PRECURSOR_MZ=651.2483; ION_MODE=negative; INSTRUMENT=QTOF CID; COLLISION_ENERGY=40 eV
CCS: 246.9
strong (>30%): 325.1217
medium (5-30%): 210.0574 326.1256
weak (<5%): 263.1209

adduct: [2M-H]-
formula: C15H19FN2O5
smiles: COc1ccc(C(=O)N2CC(O)C(N(C)CC(=O)O)C2)cc1F
